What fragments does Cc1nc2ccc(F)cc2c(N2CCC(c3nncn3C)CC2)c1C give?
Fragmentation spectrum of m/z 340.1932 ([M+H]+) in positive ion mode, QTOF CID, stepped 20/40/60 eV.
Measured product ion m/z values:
84.056 26
110.071 23
122.071 28
124.088 61
134.072 34
135.079 21
150.103 185
161.064 59
174.072 21
176.087 147
201.083 34
203.098 52
255.130 238
257.144 27
297.152 22
340.194 999
